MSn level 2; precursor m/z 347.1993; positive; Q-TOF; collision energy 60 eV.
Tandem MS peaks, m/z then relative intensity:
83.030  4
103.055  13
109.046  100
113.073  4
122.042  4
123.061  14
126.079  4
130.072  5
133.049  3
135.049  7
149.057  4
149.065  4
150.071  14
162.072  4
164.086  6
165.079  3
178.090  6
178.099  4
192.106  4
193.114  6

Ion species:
[M+H]+
Determine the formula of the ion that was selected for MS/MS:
C17H24FN6O+
Write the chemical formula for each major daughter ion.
150.071 C9H9FN+, 135.049 C8H6FN+, 123.061 C8H8F+, 109.046 C7H6F+, 103.055 C8H7+
Fragment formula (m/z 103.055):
C8H7+
To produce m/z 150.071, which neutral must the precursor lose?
C8H15N5O
Which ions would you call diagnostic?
109.046 = fluorobenzyl
Proposed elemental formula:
C17H23FN6O
SMILES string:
CC(C)(C)n1nnnc1CN1CCN(Cc2cccc(F)c2)C(=O)C1
